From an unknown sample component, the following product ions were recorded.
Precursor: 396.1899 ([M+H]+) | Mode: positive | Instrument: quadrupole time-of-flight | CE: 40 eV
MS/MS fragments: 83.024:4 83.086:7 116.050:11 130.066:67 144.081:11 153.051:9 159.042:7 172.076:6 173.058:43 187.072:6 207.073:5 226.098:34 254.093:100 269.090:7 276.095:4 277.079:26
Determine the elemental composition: C20H24F3N3O2. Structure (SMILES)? c1(CC(=O)NC2CCCCC2)noc(CC(C)c2cccc(C(F)(F)F)c2)n1.
